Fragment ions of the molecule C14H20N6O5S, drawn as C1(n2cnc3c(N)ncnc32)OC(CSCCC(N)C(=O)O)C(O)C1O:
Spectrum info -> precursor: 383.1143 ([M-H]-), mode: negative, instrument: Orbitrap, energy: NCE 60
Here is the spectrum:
74.991 (3.1) [C2H3OS-] 86.991 (3.3) [C3H3OS-] 107.036 (5.4) 134.047 (100.0) [C5H4N5-]
